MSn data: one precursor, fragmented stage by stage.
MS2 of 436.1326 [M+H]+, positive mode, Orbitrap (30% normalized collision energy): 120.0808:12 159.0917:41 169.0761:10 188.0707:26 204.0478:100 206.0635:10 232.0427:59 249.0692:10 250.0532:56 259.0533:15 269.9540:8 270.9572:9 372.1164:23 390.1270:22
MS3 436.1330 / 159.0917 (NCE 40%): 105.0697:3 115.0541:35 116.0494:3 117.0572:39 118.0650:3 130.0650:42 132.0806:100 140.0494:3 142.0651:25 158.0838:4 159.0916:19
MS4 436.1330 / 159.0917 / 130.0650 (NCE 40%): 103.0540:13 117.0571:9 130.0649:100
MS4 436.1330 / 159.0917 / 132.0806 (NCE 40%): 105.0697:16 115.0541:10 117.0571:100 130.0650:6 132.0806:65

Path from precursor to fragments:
C23H22N3O4S+, minus C13H11NO4S gives C10H11N2+, minus CH3N gives C9H8N+
C23H22N3O4S+, minus C13H11NO4S gives C10H11N2+, minus CHN gives C9H10N+
Based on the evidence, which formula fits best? C23H21N3O4S
Output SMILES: COc1ccc(-c2nc(CC(=O)NC(Cc3c[nH]c4ccccc34)C(=O)O)cs2)cc1
